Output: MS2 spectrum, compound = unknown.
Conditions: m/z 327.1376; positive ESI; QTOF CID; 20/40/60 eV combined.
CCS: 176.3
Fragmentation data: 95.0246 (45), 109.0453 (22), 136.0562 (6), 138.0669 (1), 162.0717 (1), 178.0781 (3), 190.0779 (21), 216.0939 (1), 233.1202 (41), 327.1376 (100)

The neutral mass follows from [M+H]+ as 327.1376 - 1.0073 = 326.1303 Da.
53 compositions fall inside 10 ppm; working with C16H15FN6O (+3.6 ppm; RDBE 12).
Fragment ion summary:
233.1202 C12H14FN4+, loss of C4H2N2O
190.0779 C10H9FN3+, loss of C6H7N3O
109.0453 C7H6F+, loss of C9H10N6O; fluorobenzyl
95.0246 C4H3N2O+, loss of C12H13FN4
The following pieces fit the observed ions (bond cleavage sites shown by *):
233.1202 *N1CCn2c(Cc3ccccc3F)nnc2C1
109.0453 *Cc1ccccc1F
95.0246 *C(=O)c1cc[nH]n1
The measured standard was 3-{3-[(2-fluorophenyl)methyl]-5H,6H,7H,8H-[1,2,4]triazolo[4,3-a]pyrazine-7-carbonyl}-1H-pyrazole (C16H15FN6O), SMILES O=C(c1cc[nH]n1)N1CCn2c(Cc3ccccc3F)nnc2C1.
